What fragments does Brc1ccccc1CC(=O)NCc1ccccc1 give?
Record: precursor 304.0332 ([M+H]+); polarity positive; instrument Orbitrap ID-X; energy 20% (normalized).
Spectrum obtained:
# >30%
91.054 [C7H7+] / 304.033 [C15H15BrNO+]
# 5-30%
225.986 [C9H9BrNO+]
# <5%
168.964 [C7H6Br+]
